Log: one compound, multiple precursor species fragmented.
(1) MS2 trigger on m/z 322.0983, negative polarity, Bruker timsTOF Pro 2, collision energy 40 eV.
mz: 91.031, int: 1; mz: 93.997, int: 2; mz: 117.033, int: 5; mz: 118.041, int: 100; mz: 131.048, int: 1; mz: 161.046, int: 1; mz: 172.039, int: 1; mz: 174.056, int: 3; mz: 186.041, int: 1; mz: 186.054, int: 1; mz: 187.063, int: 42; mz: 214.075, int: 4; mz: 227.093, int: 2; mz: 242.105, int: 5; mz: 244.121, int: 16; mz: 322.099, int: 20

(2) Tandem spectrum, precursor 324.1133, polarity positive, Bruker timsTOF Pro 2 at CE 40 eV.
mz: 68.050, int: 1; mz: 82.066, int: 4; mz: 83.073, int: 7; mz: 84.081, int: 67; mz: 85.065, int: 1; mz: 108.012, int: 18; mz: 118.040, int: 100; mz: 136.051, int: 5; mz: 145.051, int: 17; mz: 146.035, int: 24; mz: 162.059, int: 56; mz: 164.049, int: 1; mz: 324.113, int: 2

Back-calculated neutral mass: 323.1056 from 322.0983 as [M-H]-, 323.1060 from 324.1133 as [M+H]+.
Write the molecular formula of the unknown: C13H17N5O3S. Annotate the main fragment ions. from the [M-H]- precursor, 244.121 C12H14N5O-, 242.105 C12H12N5O-, 214.075 C10H8N5O-, 187.063 C9H7N4O-, 118.041 C6H4N3-. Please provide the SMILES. CS(=O)(=O)N1CCCC(NC(=O)c2ccc3nc[nH]c3n2)C1. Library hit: N-(1-methanesulfonylpiperidin-3-yl)-3H-imidazo[4,5-b]pyridine-5-carboxamide.
